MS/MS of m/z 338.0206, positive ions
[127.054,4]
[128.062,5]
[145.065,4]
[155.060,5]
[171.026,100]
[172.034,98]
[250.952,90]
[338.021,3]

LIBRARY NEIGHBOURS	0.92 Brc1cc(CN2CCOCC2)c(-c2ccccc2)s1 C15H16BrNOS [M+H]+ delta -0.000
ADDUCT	[M+H]+
FORMULA	C15H16BrNOS
FRAGMENTS	250.952 C11H8BrS+; 172.034 C11H8S+; 171.026 C11H7S+
SMILES	Brc1cc(-c2ccccc2)c(CN2CCOCC2)s1
INSTRUMENT	Orbitrap ID-X, MSn scans merged into one pseudo-MS2
COLLISION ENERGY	merged NCE 15/20/40/60
